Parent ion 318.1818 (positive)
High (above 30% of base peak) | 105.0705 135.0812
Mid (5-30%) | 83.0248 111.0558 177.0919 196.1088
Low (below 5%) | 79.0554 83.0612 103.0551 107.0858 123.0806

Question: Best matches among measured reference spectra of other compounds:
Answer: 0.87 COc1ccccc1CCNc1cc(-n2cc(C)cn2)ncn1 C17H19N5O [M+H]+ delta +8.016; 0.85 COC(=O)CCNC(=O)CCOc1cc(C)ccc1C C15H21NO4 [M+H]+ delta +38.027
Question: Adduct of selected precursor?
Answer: [M+H]+
Question: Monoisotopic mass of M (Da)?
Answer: 317.1739
Question: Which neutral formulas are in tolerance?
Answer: C14H24FN3O4 (-1.8 ppm), C17H23N3O3 (+1.8 ppm), C14H27ClF3NO (+3.8 ppm), C12H23F4N3O2 (+5.9 ppm); 22 CHNOPSFCl formulas within 10 ppm
Question: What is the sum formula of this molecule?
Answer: C17H23N3O3
Question: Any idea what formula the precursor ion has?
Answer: C17H24N3O3+
Question: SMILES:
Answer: Cc1ccc(C)c(OCCC(=O)N(C)C(C)c2nc(C)no2)c1
Question: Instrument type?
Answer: Bruker timsTOF Pro 2
Question: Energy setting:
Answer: 40 eV
Question: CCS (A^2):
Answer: 182.2
